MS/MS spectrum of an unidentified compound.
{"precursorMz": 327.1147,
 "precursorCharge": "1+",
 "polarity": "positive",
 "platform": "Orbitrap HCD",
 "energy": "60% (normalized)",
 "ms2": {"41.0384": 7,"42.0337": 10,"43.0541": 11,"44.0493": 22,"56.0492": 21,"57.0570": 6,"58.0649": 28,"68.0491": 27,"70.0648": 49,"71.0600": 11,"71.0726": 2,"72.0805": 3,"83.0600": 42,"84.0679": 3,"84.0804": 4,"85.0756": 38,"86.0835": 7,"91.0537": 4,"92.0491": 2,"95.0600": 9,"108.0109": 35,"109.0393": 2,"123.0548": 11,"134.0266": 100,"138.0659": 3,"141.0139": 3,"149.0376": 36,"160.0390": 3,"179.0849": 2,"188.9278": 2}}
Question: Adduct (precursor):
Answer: [M+H]+
Question: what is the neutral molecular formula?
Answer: C10H22N4O4S2
Question: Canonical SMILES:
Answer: CN(C)S(=O)(=O)N1CCN(S(=O)(=O)N2CCCC2)CC1
